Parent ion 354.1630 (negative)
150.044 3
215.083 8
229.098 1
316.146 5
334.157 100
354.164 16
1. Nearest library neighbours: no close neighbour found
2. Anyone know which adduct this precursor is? [M-H]-
3. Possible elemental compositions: C12H24ClF2N7O (+1.1 ppm), C20H22FN3O2 (+1.9 ppm), C13H30N3O4PS (+2.3 ppm), C16H28ClF2NO3 (-6.5 ppm), C13H27FN3O5P (+8.6 ppm); 49 CHNOPSFCl formulas within 10 ppm
4. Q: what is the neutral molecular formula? C20H22FN3O2
5. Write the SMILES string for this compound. NC(=O)c1ccc(F)c(NC(=O)C2CCCN(Cc3ccccc3)C2)c1
6. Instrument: Bruker timsTOF Pro 2
7. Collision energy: 20 eV
8. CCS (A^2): 194.3
